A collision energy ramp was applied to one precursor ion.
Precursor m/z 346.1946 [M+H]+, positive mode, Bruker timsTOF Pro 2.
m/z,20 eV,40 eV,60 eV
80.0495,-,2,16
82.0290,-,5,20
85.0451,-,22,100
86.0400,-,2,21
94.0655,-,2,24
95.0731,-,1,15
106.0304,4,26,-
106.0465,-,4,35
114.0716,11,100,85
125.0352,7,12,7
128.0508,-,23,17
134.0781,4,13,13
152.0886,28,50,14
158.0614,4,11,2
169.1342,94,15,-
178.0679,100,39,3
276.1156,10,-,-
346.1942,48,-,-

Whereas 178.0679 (C7H10F2NO2+) is the most intense fragment under gentle conditions, 85.0451 (C5H6F+) prevails under harsh ones.
fragments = 276.1156 C11H16F2N3O3+, 178.0679 C7H10F2NO2+, 169.1342 C9H17N2O+, 158.0614 C7H9FNO2+, 152.0886 C6H12F2NO+, 134.0781 C6H10F2N+, 128.0508 C6H7FNO+, 114.0716 C6H9FN+
formula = C16H25F2N3O3
smiles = CCC(CC)c1cc(CNC(=O)N2CCC(F)(F)C(CO)C2)on1
